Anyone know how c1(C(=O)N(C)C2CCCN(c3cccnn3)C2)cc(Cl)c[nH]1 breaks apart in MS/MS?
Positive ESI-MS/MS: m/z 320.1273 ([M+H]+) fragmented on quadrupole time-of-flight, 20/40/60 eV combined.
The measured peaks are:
(81.045, 3) C4H5N2+
(107.061, 2) C6H7N2+
(108.056, 22) C5H6N3+
(120.056, 9) C6H6N3+
(127.990, 3) C5H3ClNO+
(134.072, 18) C7H8N3+
(162.103, 96) C9H12N3+
(193.145, 100) C10H17N4+
(320.128, 35) C15H19ClN5O+
